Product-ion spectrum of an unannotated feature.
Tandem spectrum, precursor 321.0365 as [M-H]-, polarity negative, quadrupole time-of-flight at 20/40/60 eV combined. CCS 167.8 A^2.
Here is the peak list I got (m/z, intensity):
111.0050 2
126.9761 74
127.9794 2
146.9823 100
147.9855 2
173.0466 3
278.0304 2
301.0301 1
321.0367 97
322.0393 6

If [M-H]- is correct, the neutral compound is 321.0365 + 1.0073 = 322.0438 Da.
Accurate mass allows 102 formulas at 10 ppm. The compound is C14H9ClF2N4O (+1.5 ppm, 11 rings plus double bonds).
Which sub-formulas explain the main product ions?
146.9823 C6H2ClF2-, loss of C8H6N4O
126.9761 C6HClF-, loss of C8H7FN4O
Structural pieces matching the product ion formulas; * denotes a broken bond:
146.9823 *c1cc(F)c(Cl)cc1F
Correct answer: Cn1[nH]cc2c(=NC(=O)c3cc(F)c(Cl)cc3F)ccnc1-2 with formula C14H9ClF2N4O
